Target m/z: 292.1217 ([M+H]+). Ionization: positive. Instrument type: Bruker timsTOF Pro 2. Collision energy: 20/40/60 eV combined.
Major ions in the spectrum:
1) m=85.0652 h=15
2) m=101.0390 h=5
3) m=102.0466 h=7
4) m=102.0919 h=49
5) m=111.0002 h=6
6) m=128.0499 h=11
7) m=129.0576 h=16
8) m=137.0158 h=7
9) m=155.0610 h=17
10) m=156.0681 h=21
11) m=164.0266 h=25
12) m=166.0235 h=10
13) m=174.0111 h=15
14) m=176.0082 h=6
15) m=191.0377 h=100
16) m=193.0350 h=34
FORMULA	C15H18ClN3O
SMILES	Clc1ccc(-c2n[nH]cc2CNCC2CCCO2)cc1
